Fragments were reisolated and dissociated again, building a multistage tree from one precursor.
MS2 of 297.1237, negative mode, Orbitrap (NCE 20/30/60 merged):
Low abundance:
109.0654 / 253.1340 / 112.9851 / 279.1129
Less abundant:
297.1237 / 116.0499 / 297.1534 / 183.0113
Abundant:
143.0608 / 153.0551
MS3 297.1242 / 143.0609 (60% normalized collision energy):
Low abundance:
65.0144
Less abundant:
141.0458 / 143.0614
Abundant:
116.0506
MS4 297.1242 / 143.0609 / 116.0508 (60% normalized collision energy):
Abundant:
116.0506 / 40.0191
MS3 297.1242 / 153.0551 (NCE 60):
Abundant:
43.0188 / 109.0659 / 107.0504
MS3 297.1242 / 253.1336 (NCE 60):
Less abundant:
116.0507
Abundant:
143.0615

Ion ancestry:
C17H17N2O3-, minus C8H10O3 gives C9H7N2-, minus CHN gives C8H6N-
C17H17N2O3-, minus C9H8N2 gives C8H9O3-
C17H17N2O3-, minus CO2 gives C16H17N2O-
1. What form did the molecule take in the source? [M-H]-
2. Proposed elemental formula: C17H18N2O3
3. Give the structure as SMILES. O=C(O)C1CCCCC1C(=O)Nc1cnc2ccccc2c1
